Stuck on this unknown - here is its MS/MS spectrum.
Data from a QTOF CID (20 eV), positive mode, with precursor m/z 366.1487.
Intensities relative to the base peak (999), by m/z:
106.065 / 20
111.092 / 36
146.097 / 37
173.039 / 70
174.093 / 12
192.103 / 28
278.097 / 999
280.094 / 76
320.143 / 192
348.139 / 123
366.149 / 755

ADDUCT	[M+H]+
NEUTRAL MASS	365.1409
FORMULA	C17H23N3O4S
RDBE	8
NAME	2-{[4-(1,3,5-trimethyl-1H-pyrazole-4-sulfonamido)phenyl]methyl}butanoic acid
SMILES	c1(S(=O)(=O)Nc2ccc(CC(CC)C(=O)O)cc2)c(C)nn(C)c1C
